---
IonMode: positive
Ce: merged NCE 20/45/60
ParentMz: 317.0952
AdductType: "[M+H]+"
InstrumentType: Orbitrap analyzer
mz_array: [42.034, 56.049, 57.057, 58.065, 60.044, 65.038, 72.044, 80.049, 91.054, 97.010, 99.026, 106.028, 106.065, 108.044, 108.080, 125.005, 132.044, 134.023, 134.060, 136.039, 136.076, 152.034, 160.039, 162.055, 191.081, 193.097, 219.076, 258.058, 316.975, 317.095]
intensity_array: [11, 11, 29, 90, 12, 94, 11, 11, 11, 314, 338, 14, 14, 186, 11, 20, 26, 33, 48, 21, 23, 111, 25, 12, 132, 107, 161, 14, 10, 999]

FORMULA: C16H16N2O3S
SMILES: CN1CCOc2ccc(NC(=O)Cc3cccs3)cc2C1=O
